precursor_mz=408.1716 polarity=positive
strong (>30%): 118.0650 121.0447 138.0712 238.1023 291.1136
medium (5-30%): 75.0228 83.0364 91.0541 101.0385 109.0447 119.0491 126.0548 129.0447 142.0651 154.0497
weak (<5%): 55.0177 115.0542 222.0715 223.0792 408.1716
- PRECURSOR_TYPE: [M+H]+
- Possible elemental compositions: C23H22FN3O3 (-0.5 ppm), C14H25N5O9 (-2.2 ppm), C18H22F5N3O2 (+2.7 ppm), C16H19F2N9O2 (+3.3 ppm), C16H33ClF2NO2PS (+4.2 ppm); 66 CHNOPSFCl formulas within 5 ppm
- Neutral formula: C23H22FN3O3
- Composition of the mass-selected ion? C23H23FN3O3+
- Any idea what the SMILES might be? COc1cc(CCC(=O)NCC(c2ccc(F)cc2)c2c[nH]c3ccccc23)on1
- MS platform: Orbitrap ID-X, MSn scans merged into one pseudo-MS2
- Energy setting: stepped or merged NCE 15/20/40/60
